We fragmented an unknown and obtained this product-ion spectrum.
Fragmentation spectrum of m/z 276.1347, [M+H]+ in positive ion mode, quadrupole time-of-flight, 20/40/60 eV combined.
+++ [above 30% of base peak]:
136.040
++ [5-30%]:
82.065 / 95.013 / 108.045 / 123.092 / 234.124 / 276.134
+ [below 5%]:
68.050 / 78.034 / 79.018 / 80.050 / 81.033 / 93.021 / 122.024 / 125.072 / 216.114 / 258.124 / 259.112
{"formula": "C14H17N3O3", "rdbe": "8", "name": "9-(6-methoxypyridine-3-carbonyl)-3,9-diazabicyclo[4.2.1]nonan-4-one", "smiles": "COc1ccc(C(=O)N2C3CCC2CC(=O)NC3)cn1"}
